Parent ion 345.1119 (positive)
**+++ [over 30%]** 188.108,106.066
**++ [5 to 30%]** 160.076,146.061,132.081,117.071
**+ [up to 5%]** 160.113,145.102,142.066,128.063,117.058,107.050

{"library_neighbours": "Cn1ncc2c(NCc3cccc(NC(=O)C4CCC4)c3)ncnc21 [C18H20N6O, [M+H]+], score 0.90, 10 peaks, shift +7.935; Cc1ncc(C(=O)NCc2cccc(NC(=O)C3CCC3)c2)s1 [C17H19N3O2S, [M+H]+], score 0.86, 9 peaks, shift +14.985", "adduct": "[M+H]+", "neutral_mass": "344.1040", "formula": "C17H17ClN4O2", "fragments": "188.108 C12H14NO+; 160.076 C10H10NO+; 106.066 C7H8N+", "smiles": "O=C(NCc1cccc(NC(=O)C2CCC2)c1)c1ncncc1Cl", "instrument": "Bruker timsTOF Pro 2", "collision_energy": "40 eV", "ccs": "177.7"}
